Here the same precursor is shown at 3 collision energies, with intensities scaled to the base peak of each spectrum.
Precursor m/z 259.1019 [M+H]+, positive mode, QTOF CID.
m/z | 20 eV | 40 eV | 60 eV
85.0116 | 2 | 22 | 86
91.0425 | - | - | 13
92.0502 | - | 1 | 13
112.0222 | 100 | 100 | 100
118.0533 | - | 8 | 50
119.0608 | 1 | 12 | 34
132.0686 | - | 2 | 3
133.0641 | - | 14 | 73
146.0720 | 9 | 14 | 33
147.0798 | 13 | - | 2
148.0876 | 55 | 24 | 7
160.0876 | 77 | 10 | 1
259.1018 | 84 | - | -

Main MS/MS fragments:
160.0876 C9H10N3+; 148.0876 C8H10N3+; 147.0798 C8H9N3+; 146.0720 C8H8N3+; 133.0641 C7H7N3+; 119.0608 C7H7N2+; 118.0533 C7H6N2+; 112.0222 C5H6NS+
Which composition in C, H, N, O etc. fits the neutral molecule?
C13H14N4S
Compound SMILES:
Cc1ncsc1CN(C)c1nc2ccccc2[nH]1
Which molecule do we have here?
N-methyl-N-[(4-methyl-1,3-thiazol-5-yl)methyl]-1H-1,3-benzodiazol-2-amine
